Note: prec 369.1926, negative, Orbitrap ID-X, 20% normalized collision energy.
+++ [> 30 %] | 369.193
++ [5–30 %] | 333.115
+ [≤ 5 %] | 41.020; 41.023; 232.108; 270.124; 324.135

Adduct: [M-H]-
Neutral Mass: 370.2005
Precursor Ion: C20H25N4O3-
Fragments: 324.135 C18H18N3O3-
Neutral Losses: C2H7N (dimethylamine or ethylamine) to 324.135
Formula: C20H26N4O3
Rdbe: 10
Groups: amide, tertiary amine, benzene ring, pyridine
Smiles: CC(C)c1cc(C(=O)Nc2ccc(NC(=O)CCN(C)C)cc2)cc(=O)[nH]1
